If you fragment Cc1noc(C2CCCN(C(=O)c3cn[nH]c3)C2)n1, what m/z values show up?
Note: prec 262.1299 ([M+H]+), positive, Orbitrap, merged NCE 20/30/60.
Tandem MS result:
44.0493 3
55.0540 4
82.0647 8
84.0805 8
95.0238 100
139.0863 23
151.0866 5
168.1132 100
194.0924 5
262.1296 33
